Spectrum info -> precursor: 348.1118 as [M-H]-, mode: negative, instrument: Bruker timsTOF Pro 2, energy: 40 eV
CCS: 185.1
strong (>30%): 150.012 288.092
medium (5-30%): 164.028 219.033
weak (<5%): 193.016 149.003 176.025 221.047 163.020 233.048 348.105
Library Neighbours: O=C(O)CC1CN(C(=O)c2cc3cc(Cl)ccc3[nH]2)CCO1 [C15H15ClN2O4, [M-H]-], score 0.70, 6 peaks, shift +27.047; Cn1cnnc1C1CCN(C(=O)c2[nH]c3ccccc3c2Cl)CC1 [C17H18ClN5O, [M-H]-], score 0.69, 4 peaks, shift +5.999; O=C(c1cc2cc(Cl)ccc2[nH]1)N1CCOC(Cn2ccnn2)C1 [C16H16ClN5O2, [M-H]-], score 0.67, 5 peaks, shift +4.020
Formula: C17H20ClN3O3
Fragments: 288.092 C15H15ClN3O-; 219.033 C11H8ClN2O-; 150.012 C8H5ClN-
Rdbe: 9
Smiles: COC(=O)CN1CCCN(C(=O)c2cc3ccc(Cl)cc3[nH]2)CC1
